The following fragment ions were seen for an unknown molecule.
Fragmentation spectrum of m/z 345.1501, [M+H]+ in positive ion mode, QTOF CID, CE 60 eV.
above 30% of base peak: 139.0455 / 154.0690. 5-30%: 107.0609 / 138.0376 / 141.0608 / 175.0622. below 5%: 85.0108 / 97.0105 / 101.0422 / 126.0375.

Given [M+H]+, one obtains M = 345.1501 - 1.0073 = 344.1428 Da.
Formula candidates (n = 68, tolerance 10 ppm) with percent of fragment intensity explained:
C13H21FN6O2S -0.7 ppm, 100%
C8H22ClFN10S +1.8 ppm, 92%
C14H25N4O2PS -2.2 ppm, 98%
C16H20N6OS +2.6 ppm, 98%
C15H25ClN4OS -2.7 ppm, 89%
Equal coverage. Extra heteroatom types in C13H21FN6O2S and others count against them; C16H20N6OS stands (+2.6 ppm, RDBE 10).
Fragments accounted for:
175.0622 C8H7N4O+, loss of C8H14N2S
154.0690 C8H12NS+, loss of C8H9N5O
141.0608 C7H11NS+, loss of C9H10N5O
139.0455 C7H9NS+, loss of C9H12N5O
138.0376 C7H8NS+, loss of C9H13N5O
The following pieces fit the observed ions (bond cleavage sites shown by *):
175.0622 *C(=O)c1nc2nc(C)cc(C)n2n1
154.0690 *CCc1nc(CC)c(C)s1
141.0608 *Cc1nc(CC)c(C)s1
139.0455 *Cc1nc(CC)c(C)s1
Solution: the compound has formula C16H20N6OS and SMILES CCc1nc(CCNC(=O)c2nc3nc(C)cc(C)n3n2)sc1C.
